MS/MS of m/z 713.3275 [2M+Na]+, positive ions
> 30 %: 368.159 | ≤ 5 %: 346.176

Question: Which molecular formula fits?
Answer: C18H23N3O4
Question: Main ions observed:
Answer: 368.159 C18H23N3NaO4+
Question: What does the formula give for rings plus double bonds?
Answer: 9
Question: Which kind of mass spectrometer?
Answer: Bruker timsTOF Pro 2
Question: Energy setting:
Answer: 20 eV
Question: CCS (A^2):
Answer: 253.9
